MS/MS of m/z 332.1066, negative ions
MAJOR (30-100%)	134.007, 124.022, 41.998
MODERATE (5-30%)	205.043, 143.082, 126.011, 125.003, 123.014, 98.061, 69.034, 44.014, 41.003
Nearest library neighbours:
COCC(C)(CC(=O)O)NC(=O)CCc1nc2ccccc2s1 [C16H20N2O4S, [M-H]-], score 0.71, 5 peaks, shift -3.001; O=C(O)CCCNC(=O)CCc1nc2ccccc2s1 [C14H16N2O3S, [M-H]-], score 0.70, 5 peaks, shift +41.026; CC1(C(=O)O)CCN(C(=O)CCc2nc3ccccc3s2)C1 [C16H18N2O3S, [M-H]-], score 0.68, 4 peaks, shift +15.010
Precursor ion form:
[M-H]-
Which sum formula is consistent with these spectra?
C16H19N3O3S
Interpreted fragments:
143.082 C6H11N2O2-, 134.007 C7H4NS-, 41.998 CNO-
Moieties:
amide, alcohol, benzene ring, piperidine, thiazole
Best-matching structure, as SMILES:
NC(=O)C1(O)CCN(C(=O)CCc2nc3ccccc3s2)CC1
Title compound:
1-[3-(1,3-benzothiazol-2-yl)propanoyl]-4-hydroxypiperidine-4-carboxamide
Which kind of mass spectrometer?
Orbitrap ID-X
CE:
NCE 60
